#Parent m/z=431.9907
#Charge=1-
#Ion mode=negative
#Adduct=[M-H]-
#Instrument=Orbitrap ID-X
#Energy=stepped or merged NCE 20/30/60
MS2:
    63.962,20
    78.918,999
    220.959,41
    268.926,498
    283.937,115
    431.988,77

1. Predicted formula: C19H16BrNO4S
2. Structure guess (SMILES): O=C(O)C(Cc1ccccc1)NS(=O)(=O)c1ccc(Br)c2ccccc12
